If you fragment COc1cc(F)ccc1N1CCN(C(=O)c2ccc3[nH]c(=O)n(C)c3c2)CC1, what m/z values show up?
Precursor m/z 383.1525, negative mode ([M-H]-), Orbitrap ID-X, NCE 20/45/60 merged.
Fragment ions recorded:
High (>30%): 216.077, 228.078, 383.152
Mid (5-30%): 41.998, 92.050, 146.048, 147.056, 160.064, 189.067, 202.062, 242.093, 279.115, 281.129, 303.111
Low (<5%): 135.056
